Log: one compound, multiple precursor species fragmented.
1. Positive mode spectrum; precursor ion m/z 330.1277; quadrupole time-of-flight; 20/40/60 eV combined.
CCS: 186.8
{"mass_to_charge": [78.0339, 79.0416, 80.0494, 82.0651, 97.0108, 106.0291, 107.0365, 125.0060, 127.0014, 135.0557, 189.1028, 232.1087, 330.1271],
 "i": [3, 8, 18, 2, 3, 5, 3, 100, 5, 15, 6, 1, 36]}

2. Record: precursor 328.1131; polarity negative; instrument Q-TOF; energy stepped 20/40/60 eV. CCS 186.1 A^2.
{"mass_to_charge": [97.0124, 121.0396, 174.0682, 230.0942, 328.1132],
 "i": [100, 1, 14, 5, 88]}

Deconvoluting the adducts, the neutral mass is 329.1204 from 330.1277 as [M+H]+; 329.1204 from 328.1131 as [M-H]-.
Question: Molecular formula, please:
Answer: C17H19N3O2S
Question: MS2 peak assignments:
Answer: from the [M-H]- precursor, 230.0942 C12H12N3O2-, 174.0682 C9H8N3O-, 97.0124 C5H5S-
Question: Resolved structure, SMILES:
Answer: Cc1ccc(C(=O)NC2CCN(C(=O)c3ccncc3)CC2)s1
